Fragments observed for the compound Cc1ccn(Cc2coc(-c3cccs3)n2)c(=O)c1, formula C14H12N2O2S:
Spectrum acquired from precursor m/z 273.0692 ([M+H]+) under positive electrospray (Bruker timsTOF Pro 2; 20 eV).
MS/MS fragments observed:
strong (>30%): 164.017
medium (5-30%): 109.011 136.022 166.014 273.070
